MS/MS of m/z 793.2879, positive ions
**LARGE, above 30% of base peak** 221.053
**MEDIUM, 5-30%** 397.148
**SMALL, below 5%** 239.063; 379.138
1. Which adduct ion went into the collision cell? [2M+H]+
2. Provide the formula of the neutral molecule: C21H18F2N4O2
3. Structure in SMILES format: Cc1cc(C(=O)Nc2ccc3c(c2)C(=O)N(C)CC3)nn1-c1ccc(F)cc1F
4. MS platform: Bruker timsTOF Pro 2
5. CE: 60 eV
6. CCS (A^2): 285.1
